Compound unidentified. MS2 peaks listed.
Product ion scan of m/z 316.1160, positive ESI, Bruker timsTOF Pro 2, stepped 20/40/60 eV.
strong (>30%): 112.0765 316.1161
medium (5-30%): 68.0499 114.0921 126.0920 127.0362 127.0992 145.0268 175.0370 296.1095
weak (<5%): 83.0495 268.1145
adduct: [M+H]+
formula: C15H16F3NO3
smiles: O=C(COc1cccc(C(F)(F)F)c1)N1CC2COCC2C1
name: 1-[(3aR,6aS)-hexahydro-1H-furo[3,4-c]pyrrol-5-yl]-2-[3-(trifluoromethyl)phenoxy]ethan-1-one
